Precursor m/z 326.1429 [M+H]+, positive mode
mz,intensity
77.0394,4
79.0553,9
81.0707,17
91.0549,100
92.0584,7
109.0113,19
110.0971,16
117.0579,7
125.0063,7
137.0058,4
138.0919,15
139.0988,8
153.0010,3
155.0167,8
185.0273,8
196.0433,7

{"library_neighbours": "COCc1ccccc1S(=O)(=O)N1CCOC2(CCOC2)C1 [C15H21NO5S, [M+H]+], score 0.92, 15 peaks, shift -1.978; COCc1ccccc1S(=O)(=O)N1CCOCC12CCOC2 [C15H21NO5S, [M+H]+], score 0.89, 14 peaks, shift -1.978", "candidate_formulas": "C18H25Cl2N (-2.4 ppm), C16H23NO4S (+2.6 ppm), C16H20FNO5 (+9.5 ppm); 37 CHNOPSFCl formulas within 10 ppm", "formula": "C16H23NO4S", "precursor_ion": "C16H24NO4S+", "fragments": "185.0273 C8H9O3S+; 139.0988 C8H13NO+; 138.0919 C8H12NO+; 110.0971 C7H12N+; 109.0113 C6H5S+; 91.0549 C7H7+; 81.0707 C6H9+; 79.0553 C6H7+", "diagnostic_ions": "91.0549 = benzyl/tropylium", "smiles": "O(C)Cc1ccccc1S(=O)(=O)N1CCOCC2(CCC2)C1", "instrument": "Bruker timsTOF Pro 2", "collision_energy": "40 eV", "ccs": "164.4"}
